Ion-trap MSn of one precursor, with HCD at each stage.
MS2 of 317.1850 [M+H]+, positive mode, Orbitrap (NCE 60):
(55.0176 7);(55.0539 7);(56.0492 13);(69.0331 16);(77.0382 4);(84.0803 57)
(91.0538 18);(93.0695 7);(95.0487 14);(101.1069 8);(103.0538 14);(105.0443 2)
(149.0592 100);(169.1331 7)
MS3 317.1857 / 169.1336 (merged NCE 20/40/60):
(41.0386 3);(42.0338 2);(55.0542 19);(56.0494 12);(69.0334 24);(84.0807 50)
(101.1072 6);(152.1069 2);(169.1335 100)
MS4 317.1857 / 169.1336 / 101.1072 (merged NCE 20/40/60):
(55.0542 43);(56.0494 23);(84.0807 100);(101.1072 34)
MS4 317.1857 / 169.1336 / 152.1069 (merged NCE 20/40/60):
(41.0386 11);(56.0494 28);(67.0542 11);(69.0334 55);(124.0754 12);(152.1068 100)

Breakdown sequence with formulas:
C18H25N2O3+, minus C9H8O2 gives C9H17N2O+, minus C4H4O gives C5H13N2+
C18H25N2O3+, minus C9H8O2 gives C9H17N2O+, minus H3N gives C9H14NO+
Formula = C18H24N2O3
Smiles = CCc1ccc(O)c(C(=O)N2CCC(NC(=O)C3CC3)CC2)c1
